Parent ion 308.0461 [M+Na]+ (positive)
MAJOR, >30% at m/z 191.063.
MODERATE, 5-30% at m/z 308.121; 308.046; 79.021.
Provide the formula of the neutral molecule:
C13H13ClFNO3
Functional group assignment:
carboxylic acid; amide; benzene ring; piperidine; aryl fluoride; aryl chloride
Putative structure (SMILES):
O=C(O)C1CCCN(C(=O)c2c(F)cccc2Cl)C1
MS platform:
Orbitrap ID-X
Collision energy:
NCE 30
